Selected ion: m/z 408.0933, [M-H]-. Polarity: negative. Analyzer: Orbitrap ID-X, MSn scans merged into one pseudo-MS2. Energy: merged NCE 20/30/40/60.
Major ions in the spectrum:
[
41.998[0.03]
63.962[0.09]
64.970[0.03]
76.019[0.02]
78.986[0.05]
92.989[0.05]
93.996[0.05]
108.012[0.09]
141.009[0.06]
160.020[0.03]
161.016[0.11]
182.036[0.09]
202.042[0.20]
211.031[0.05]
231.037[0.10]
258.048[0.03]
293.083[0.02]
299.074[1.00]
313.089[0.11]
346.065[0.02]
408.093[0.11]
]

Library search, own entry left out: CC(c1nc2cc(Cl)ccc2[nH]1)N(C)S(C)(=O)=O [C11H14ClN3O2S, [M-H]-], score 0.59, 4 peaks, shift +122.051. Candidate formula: C17H17F2N5O3S. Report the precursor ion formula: C17H16F2N5O3S-. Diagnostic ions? 41.998 = cyanate. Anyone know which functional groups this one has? amide; sulfonamide; guanidine; benzene ring; pyridine; aryl fluoride. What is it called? Verubecestat. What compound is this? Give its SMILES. CN1C(N)=NC(C)(c2cc(NC(=O)c3ccc(F)cn3)ccc2F)CS1(=O)=O.
